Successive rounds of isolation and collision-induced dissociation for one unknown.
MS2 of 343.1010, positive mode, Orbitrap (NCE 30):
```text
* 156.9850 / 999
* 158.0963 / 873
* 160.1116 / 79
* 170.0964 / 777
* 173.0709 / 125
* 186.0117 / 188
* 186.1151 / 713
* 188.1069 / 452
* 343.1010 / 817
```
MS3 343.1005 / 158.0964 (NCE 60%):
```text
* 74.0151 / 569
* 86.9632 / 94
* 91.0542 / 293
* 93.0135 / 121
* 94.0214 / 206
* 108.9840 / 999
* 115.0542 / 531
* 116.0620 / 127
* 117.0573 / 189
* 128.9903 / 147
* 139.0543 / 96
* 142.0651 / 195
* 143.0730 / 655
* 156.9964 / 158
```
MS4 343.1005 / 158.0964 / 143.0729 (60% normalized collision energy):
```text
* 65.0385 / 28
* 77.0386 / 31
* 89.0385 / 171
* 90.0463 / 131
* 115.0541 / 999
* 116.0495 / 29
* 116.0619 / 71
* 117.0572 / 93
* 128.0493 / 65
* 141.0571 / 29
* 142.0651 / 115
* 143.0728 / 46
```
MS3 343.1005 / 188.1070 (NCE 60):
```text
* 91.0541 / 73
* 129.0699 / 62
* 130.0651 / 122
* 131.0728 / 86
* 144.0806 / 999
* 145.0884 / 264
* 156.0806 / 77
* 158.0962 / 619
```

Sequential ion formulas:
C19H17ClFN2O+, minus C8H5ClFNO gives C11H12N+, minus CH3 gives C10H9N+
{"adduct": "[M+H]+", "formula": "C19H16ClFN2O", "name": "(2-CHLORO-5-FLUOROPHENYL)(1-METHYL-1,3,4,6-TETRAHYDRO-5H-AZEPINO[5,4,3-CD]INDOL-5-YL)METHANONE", "smiles": "c12c3cn(C)c1cccc2CN(C(=O)c1cc(F)ccc1Cl)CC3"}
